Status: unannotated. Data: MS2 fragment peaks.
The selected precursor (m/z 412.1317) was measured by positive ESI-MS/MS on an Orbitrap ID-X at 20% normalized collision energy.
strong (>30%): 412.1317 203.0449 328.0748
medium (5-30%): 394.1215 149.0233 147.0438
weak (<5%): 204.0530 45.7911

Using [M+H]+, the arithmetic 412.1317 - 1.0073 gives 411.1244 Da for M.
93 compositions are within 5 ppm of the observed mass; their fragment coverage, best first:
C16H22ClN7O2S 0.0 ppm, 98%
C15H22N7O3PS +0.4 ppm, 98%
C18H19F2N3O6 +0.6 ppm, 98%
C13H17N9O7 -1.6 ppm, 98%
C21H21N3O4S -2.1 ppm, 98%
In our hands C21H21N3O4S and C13H17N9O7 covered the product ions equally; we went with C21H21N3O4S (-2.1 ppm, RDBE 13).
Fragment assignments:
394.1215 C21H20N3O3S+, loss of water (H2O)
328.0748 C16H14N3O3S+, loss of C5H8O
203.0449 C10H7N2O3+, loss of C11H15NOS
Product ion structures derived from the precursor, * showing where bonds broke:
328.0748 *Nc1ccc(SCc2nnc(-c3ccc4c(c3)OCO4)o2)cc1
203.0449 *Cc1nnc(-c2ccc3c(c2)OCO3)o1
Identified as N-[4-({[5-(2H-1,3-BENZODIOXOL-5-YL)-1,3,4-OXADIAZOL-2-YL]METHYL}SULFANYL)PHENYL]PENTANAMIDE (C21H21N3O4S); SMILES: CCCCC(=O)Nc1ccc(SCc2nnc(-c3ccc4c(c3)OCO4)o2)cc1
